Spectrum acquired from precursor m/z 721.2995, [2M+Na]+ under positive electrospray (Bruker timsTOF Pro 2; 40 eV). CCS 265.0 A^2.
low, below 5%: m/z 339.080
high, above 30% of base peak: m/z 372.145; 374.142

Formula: C18H24ClN3O2
Precursor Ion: C36H48Cl2N6NaO4+
